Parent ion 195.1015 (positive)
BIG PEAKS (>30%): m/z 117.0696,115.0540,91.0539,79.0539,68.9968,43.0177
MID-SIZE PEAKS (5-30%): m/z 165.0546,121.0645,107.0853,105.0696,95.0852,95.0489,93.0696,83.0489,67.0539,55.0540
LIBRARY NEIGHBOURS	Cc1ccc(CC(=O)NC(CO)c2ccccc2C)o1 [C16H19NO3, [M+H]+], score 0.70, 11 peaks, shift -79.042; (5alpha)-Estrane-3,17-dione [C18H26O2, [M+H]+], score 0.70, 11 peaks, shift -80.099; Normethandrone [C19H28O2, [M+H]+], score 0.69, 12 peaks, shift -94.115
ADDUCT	[M+H]+
NEUTRAL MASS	194.0943
FORMULA	C11H14O3
PRECURSOR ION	C11H15O3+
FRAGMENTS	117.0696 C9H9+; 115.0540 C9H7+; 107.0853 C8H11+; 105.0696 C8H9+; 93.0696 C7H9+; 91.0539 C7H7+; 83.0489 C5H7O+; 55.0540 C4H7+
SMILES	o1c(C)c(C=CCC)c(OC)cc1=O
INSTRUMENT	Orbitrap ID-X
COLLISION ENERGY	NCE 45
